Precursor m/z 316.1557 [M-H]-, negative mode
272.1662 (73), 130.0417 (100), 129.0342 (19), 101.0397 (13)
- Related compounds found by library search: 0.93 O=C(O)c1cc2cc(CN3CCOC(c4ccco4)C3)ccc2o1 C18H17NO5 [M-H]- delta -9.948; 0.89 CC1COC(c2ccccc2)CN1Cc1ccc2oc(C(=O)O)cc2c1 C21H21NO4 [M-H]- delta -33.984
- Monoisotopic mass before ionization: 317.1627
- Proposed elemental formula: C18H23NO4
- Which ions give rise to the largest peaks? 272.1662 C17H22NO2-; 130.0417 C9H6O-; 129.0342 C9H5O-
- What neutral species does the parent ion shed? CO2 (carbon dioxide) to 272.1662
- SMILES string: CC(C)C1CN(Cc2ccc3oc(C(=O)O)cc3c2)CCCO1
- What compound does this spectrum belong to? 5-{[2-(propan-2-yl)-1,4-oxazepan-4-yl]methyl}-1-benzofuran-2-carboxylic acid
- MS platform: Bruker timsTOF Pro 2
- Energy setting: 40 eV
- Collision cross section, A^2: 192.1
